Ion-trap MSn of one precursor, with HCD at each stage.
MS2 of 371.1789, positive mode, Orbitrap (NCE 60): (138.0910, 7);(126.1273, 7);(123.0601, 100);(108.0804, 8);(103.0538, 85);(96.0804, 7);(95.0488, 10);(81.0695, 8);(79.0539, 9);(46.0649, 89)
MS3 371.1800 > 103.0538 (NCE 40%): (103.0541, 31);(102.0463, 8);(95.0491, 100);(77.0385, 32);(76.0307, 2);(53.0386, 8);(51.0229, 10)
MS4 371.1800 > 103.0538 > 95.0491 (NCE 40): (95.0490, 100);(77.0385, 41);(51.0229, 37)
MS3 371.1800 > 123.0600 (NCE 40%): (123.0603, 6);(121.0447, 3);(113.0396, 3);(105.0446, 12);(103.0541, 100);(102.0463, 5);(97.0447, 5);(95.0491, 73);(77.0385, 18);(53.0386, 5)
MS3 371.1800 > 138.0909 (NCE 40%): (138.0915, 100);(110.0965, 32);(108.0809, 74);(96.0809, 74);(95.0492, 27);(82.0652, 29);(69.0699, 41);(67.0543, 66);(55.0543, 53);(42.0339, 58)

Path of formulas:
C18H28FN2O3S+ -(C10H21FN2O3S)-> C8H7+
C18H28FN2O3S+ -(C10H20N2O3S)-> C8H8F+
C18H28FN2O3S+ -(C10H16FNO2S)-> C8H12NO+
Q: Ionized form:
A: [M+H]+
Q: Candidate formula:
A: C18H27FN2O3S
Q: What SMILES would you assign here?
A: CN(C)C1CCC2C(C1)OCCN2S(=O)(=O)CCc1ccc(F)cc1
Q: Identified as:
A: 4-[2-(4-fluorophenyl)ethanesulfonyl]-N,N-dimethyl-octahydro-2H-1,4-benzoxazin-7-amine
